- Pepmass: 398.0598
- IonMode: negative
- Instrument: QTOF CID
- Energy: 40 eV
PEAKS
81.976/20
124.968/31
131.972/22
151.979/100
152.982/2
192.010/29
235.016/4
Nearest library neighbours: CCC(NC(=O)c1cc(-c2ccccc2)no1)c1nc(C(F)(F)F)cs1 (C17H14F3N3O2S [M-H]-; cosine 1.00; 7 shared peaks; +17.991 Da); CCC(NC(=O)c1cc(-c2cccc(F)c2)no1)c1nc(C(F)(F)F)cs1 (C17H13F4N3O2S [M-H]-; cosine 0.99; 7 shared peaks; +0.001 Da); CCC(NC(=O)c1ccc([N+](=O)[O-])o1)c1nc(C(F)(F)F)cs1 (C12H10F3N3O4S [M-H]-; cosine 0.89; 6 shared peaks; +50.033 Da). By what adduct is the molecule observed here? [M-H]-. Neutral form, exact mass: 399.0665. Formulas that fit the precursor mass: C23H6FN7 (+0.5 ppm), C17H13F4N3O2S (+1.5 ppm), C12H21Cl2F2NO7 (+1.9 ppm), C14H21Cl2FN3O3P (-2.7 ppm), C10H19ClN7O4PS (+6.4 ppm); 204 CHNOPSFCl formulas within 10 ppm. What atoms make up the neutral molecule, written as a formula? C17H13F4N3O2S. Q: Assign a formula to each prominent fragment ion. 192.010 C7H5F3NS-, 151.979 C4HF3NS-, 131.972 C4F2NS-. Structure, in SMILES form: CCC(NC(=O)c1cc(-c2ccccc2F)no1)c1nc(C(F)(F)F)cs1. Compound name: 3-(2-fluorophenyl)-N-{1-[4-(trifluoromethyl)-1,3-thiazol-2-yl]propyl}-1,2-oxazole-5-carboxamide.
